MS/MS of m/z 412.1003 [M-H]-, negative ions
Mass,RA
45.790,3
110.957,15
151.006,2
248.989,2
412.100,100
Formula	C20H20ClN5OS
Smiles	O=C(Cc1csc(Nc2cccc(Cl)c2)n1)N1CCN(c2ccccn2)CC1
Instrument	Orbitrap ID-X
Collision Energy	NCE 20%
